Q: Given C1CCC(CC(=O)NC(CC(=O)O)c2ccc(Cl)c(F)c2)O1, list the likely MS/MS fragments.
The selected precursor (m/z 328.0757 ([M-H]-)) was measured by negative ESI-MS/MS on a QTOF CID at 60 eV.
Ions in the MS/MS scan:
Product m/z|rel. int.|ion
75.025|15|
83.051|4|C5H7O-
85.068|9|C5H9O-
95.030|14|C6H4F-
98.064|3|
99.027|6|
108.985|23|C6H2Cl-
119.030|100|C8H4F-
128.070|68|C6H10NO2-
128.990|30|C6H3ClF-
155.006|35|C8H5ClF-
CCS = 177.6
